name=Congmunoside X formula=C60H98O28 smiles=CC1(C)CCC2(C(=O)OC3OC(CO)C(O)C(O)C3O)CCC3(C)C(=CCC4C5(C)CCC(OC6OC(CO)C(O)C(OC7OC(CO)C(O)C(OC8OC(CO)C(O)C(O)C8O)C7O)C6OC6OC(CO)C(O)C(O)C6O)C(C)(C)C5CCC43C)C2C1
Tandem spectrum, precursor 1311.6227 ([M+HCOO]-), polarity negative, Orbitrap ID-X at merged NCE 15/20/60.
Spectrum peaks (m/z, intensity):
71.0137:100[C3H3O2-] 85.0295:79[C4H5O2-] 101.0242:48[C4H5O3-] 113.0241:94[C5H5O3-] 455.3540:75
